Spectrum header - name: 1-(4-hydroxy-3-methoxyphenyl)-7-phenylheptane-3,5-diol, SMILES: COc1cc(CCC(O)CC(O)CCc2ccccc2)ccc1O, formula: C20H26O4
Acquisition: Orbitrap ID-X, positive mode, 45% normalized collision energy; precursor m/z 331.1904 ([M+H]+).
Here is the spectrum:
high: 137.0596 [C8H9O2+]. mid: 163.0755 [C10H11O2+]	131.0490 [C9H7O+]	117.0699 [C9H9+]	91.0538 [C7H7+].
